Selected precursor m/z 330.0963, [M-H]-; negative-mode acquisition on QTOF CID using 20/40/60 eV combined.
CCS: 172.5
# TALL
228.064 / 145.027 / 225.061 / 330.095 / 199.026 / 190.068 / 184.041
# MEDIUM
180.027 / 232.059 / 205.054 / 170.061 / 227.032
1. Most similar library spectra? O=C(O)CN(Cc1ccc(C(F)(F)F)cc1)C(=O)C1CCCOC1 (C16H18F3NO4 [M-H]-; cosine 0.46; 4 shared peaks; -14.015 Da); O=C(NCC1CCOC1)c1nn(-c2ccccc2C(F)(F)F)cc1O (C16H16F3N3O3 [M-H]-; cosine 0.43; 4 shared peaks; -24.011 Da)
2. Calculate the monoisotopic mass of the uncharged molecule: 331.1031
3. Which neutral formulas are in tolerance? C15H16F3NO4 (+1.3 ppm), C12H18ClN5O4 (-3.5 ppm), C12H16F2N5O2P (+7.9 ppm); 63 CHNOPSFCl formulas within 10 ppm
4. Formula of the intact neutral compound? C15H16F3NO4
5. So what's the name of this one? 2-{N-ethyl-1-[2-(prop-2-en-1-yloxy)-5-(trifluoromethyl)phenyl]formamido}acetic acid
6. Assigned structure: C=CCOc1ccc(C(F)(F)F)cc1C(=O)N(CC)CC(=O)O
